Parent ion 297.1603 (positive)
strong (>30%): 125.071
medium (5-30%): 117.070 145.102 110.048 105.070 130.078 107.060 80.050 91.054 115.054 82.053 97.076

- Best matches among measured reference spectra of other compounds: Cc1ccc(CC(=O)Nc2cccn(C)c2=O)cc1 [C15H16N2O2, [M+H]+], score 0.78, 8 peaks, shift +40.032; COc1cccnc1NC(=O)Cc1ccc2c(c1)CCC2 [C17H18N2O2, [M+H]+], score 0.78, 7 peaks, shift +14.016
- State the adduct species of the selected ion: [M+H]+
- Write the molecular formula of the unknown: C18H20N2O2
- Formula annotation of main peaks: 145.102 C11H13+; 125.071 C6H9N2O+; 117.070 C9H9+
- Which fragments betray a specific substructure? 91.054 = benzyl/tropylium
- Structure, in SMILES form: Cn1cccc(NC(=O)Cc2ccc3c(c2)CCCC3)c1=O
- Instrument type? Bruker timsTOF Pro 2
- Which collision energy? 60 eV
- CCS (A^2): 173.0
